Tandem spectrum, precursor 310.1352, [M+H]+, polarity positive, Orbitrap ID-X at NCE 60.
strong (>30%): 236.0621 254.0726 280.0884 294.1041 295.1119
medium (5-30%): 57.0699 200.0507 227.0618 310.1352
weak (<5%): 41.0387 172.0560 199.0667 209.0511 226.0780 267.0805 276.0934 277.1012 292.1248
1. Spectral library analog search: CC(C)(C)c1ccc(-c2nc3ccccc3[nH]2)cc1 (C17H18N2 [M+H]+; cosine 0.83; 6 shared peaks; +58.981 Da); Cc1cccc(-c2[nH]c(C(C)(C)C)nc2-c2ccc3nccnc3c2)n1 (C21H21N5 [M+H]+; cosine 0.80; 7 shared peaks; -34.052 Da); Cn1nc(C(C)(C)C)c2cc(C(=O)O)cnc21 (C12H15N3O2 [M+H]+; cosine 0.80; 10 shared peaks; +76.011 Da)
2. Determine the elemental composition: C18H16FN3O
3. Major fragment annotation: 294.1041 C17H13FN3O+, 280.0884 C16H11FN3O+, 254.0726 C14H9FN3O+
4. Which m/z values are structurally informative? 57.0699 = butyl cation
5. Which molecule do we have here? Pyridone 6
6. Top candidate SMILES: CC(C)(C)c1nc2c3cc[nH]c(=O)c3c3cc(F)ccc3c2[nH]1
